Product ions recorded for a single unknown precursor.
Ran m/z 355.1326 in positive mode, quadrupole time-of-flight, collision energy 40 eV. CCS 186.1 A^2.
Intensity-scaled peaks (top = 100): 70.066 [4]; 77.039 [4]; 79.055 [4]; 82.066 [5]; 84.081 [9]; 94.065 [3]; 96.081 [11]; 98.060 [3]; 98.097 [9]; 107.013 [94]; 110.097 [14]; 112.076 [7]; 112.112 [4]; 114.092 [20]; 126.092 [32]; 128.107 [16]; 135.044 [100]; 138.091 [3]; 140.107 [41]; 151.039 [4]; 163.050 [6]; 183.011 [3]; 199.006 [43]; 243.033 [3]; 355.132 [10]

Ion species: [M+H]+
What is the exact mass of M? 354.1249
Give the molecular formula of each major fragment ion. 199.006 C8H7O4S+; 140.107 C8H14NO+; 135.044 C8H7O2+; 128.107 C7H14NO+; 126.092 C7H12NO+; 114.092 C6H12NO+; 110.097 C7H12N+; 107.013 C6H3O2+
Formula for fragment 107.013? C6H3O2+
Formula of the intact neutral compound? C16H22N2O5S
Write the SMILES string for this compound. O=S(=O)(NCC1CN(C2CC2)CCO1)c1cccc2c1OCCO2
